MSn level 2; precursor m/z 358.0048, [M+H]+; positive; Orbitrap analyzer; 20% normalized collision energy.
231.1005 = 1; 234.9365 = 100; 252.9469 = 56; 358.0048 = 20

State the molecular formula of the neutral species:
C12H12IN3O2
Can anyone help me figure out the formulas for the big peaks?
234.9365 C5H4IN2O+
Connectivity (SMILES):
COc1cccc(NC(=O)c2nn(C)cc2I)c1
